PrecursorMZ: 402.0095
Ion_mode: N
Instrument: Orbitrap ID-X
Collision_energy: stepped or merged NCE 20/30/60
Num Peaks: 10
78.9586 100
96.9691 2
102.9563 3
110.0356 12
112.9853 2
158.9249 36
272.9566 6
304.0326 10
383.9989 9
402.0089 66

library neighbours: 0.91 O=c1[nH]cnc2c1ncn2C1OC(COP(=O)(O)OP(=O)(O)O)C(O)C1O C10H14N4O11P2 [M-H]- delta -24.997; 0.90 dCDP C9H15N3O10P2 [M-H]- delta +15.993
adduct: [M-H]-
formula: C9H15N3O11P2
precursor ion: C9H14N3O11P2-
neutral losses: H2O (water) to 383.9989, H3O4P (phosphoric acid) to 304.0326
class: Pyrimidine ribonucleotides
np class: Carbohydrates / Nucleosides / Pyrimidine nucleos(t)ides
smiles: Nc1ccn(C2OC(COP(=O)(O)OP(=O)(O)O)C(O)C2O)c(=O)n1
name: Cytidine 5'-diphosphate
reported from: Homo sapiens
